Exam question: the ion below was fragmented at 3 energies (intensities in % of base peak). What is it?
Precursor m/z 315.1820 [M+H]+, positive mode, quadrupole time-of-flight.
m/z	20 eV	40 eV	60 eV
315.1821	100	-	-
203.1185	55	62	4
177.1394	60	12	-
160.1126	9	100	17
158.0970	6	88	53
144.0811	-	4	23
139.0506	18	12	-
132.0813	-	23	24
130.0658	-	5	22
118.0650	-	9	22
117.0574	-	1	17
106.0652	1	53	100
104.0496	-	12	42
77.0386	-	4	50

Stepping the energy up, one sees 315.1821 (C17H23N4O2+) lose its lead to 106.0652 (C7H8N+).
- List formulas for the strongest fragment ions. 203.1185 C12H15N2O+; 177.1394 C11H17N2+; 160.1126 C11H14N+; 158.0970 C11H12N+; 144.0811 C10H10N+; 139.0506 C6H7N2O2+; 132.0813 C9H10N+; 130.0658 C9H8N+
- MolecularFormula: C17H22N4O2
- Give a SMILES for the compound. c1ccccc1N1CCC(CNC(=O)Nc2c(C)noc2C)C1
